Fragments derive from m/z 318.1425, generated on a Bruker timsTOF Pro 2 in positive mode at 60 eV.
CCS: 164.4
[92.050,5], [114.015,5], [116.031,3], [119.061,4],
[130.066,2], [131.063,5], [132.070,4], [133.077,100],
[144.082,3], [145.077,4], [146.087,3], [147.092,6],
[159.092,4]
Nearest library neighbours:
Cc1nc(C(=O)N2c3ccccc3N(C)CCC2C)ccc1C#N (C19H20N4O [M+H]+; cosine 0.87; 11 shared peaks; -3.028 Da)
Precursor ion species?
[M+H]+
What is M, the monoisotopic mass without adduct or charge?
317.1340
Candidate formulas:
C14H18F3N3O2 (+0.4 ppm), C17H17F2N3O (+4.0 ppm), C10H20N7O3P (-4.1 ppm); 39 CHNOPSFCl formulas within 10 ppm
Identify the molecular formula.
C17H17F2N3O
Main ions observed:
147.092 C9H11N2+, 114.015 C5H2F2N+
Predicted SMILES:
CC1CN(C)c2ccccc2N(C(=O)c2ncc(F)cc2F)C1
